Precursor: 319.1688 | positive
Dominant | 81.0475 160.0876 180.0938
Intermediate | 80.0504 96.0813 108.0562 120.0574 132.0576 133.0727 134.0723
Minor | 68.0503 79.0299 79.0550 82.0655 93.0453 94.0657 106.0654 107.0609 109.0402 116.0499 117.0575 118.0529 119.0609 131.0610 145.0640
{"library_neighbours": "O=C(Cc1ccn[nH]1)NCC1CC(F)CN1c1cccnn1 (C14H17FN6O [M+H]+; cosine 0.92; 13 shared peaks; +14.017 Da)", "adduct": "[M+H]+", "neutral_mass": "318.1604", "formula": "C15H19FN6O", "fragments": "180.0938 C9H11FN3+, 109.0402 C5H5N2O+, 96.0813 C6H10N+, 94.0657 C6H8N+", "name": "N-{[(2S,4S)-4-fluoro-1-(pyridazin-3-yl)pyrrolidin-2-yl]methyl}-N-methyl-2-(1H-pyrazol-5-yl)acetamide", "smiles": "CN(CC1CC(F)CN1c1cccnn1)C(=O)Cc1ccn[nH]1", "instrument": "Bruker timsTOF Pro 2", "collision_energy": "60 eV", "ccs": "170.4"}
